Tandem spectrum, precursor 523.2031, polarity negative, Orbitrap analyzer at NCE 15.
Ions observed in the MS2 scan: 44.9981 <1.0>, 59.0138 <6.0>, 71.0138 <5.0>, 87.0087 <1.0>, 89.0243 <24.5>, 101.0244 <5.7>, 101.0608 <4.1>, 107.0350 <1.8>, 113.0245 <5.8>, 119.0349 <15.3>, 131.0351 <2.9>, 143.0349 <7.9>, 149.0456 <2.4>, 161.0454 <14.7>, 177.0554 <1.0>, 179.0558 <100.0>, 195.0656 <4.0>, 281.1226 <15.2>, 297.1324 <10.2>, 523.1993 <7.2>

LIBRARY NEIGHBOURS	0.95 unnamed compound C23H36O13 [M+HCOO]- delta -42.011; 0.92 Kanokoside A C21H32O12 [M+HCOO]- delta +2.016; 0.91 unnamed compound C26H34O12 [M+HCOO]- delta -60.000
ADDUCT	[M+HCOO]-
FORMULA	C21H34O12
FRAGMENTS	179.0558 C6H11O6-; 161.0454 C6H9O5-; 143.0349 C6H7O4-; 119.0349 C4H7O4-; 113.0245 C5H5O3-; 101.0244 C4H5O3-; 89.0243 C3H5O3-; 59.0138 C2H3O2-
RDBE	5
CLASS	Prenol lipids / Terpene glycosides
NP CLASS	Terpenoids; Monoterpenoids
SMILES	CC(C)CC(=O)OC1OC=C(COC2OC(CO)C(O)C(O)C2O)C2CC(O)C(O)(CO)C12
NAME	Kanokoside B
MAIN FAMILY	Adoxaceae
